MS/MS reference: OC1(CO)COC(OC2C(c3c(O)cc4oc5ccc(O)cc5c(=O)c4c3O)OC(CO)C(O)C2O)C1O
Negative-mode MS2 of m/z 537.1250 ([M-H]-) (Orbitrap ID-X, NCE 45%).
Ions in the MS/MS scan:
strong (>30%): 59.0132 [C2H3O2-] 89.0238 [C3H5O3-] 267.0287 [C15H7O5-] 285.0395 [C15H9O6-] 315.0499 [C16H11O7-]
medium (5-30%): 71.0132 [C3H3O2-] 243.0288 [C13H7O5-] 256.0368 [C14H8O5-] 297.0395 [C16H9O6-] 309.0396 [C17H9O6-] 327.0502 [C17H11O7-] 387.0710 [C19H15O9-]
